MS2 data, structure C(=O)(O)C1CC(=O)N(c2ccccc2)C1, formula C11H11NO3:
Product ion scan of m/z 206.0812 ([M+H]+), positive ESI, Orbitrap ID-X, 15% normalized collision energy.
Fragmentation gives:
106.0652;318 | 160.0759;57 | 188.0708;22 | 206.0814;999.
